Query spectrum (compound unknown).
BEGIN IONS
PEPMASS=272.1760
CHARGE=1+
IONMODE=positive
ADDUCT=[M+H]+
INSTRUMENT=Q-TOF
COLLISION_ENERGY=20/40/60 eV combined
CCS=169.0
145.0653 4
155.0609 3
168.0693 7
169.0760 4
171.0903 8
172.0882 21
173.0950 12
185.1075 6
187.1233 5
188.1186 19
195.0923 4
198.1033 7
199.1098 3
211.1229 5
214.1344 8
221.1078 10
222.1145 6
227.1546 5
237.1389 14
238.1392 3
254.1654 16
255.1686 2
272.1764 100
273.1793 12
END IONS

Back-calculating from [M+H]+, 272.1760 - 1.0073 yields a neutral mass of 271.1687 Da.
Got 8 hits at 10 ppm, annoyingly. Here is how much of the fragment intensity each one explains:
C16H21N3O +1.0 ppm, 67%
C13H22FN3O2 -3.3 ppm, 26%
C9H18FN9 +6.7 ppm, 41%
m/z 254.1654 is explained by C16H21N3O as C16H20N3+; no subformula of C9H18FN9 matches it.
Best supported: C16H21N3O, mass error +1.0 ppm, RDBE 8.
The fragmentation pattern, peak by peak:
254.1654 C16H20N3+, loss of water (H2O)
237.1389 C16H17N2+, loss of H5NO
221.1078 C15H13N2+, loss of CH9NO
214.1344 C13H16N3+, loss of C3H6O
188.1186 C11H14N3+, loss of C5H8O
172.0882 C10H10N3+, loss of C6H12O
171.0903 C11H11N2+, loss of C5H11NO
Fragment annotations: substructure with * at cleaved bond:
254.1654 *C1(C)CC(Nc2ncnc3ccc(C(C)C)cc23)C1
188.1186 *Nc1ncnc2ccc(C(C)C)cc12
171.0903 *c1ncnc2ccc(C(C)C)cc12
This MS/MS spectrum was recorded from C1C(Nc2ncnc3ccc(C(C)C)cc23)CC1(C)O, which has the formula C16H21N3O.
